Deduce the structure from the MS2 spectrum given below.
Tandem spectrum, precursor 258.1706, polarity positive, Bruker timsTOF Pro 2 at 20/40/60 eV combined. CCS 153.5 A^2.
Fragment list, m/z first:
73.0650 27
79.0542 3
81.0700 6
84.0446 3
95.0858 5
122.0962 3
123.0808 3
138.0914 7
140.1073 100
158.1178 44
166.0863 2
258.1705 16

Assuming [M+H]+, what neutral mass results? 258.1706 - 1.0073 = 257.1633 Da.
At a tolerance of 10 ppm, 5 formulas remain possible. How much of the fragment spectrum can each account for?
C13H23NO4 +2.4 ppm, 99%
C14H19N5 -2.8 ppm, 8%
C11H20FN5O -7.3 ppm, 77%
C13H24ClN3 -9.9 ppm, 8%
Chosen: C13H23NO4. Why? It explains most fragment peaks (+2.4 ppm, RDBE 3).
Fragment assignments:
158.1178 C8H16NO2+, loss of C5H8O2
140.1073 C8H14NO+, loss of C5H10O3
138.0914 C8H12NO+, loss of C5H12O3
123.0808 C8H11O+, loss of C5H13NO3
95.0858 C7H11+, loss of C6H13NO4
81.0700 C6H9+, loss of C7H15NO4
73.0650 C4H9O+, loss of C9H15NO3
Which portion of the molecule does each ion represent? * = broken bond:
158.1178 *N1CCCCC1CCC(=O)O
73.0650 *C(CC)OC
Identified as 3-[1-(2-methoxybutanoyl)piperidin-2-yl]propanoic acid (C13H23NO4); SMILES: C(=O)(O)CCC1CCCCN1C(=O)C(CC)OC
